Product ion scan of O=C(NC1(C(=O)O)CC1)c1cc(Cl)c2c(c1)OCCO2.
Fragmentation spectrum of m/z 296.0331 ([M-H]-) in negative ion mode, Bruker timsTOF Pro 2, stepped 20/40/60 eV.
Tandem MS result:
strong (>30%): 252.043 [C12H11ClNO3-] 296.032 [C13H11ClNO5-]
medium (5-30%): 169.006 [C8H6ClO2-] 194.973 [C8H2ClNO3-] 223.004 224.013 [C10H7ClNO3-]
Collision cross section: 238.1
